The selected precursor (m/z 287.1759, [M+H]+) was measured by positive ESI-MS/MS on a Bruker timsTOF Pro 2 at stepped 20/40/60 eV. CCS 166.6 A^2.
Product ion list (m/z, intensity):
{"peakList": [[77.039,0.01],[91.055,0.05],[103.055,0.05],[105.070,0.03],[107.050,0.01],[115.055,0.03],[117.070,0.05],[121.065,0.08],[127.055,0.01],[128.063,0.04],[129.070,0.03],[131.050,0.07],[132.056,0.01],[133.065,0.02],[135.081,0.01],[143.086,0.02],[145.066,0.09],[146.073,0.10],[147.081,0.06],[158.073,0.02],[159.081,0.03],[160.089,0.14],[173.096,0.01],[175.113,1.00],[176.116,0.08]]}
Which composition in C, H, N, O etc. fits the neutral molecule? C17H22N2O2. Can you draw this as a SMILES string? COc1ccc2c(c1)CCCC2CNC(=O)C(C)(C)C#N.
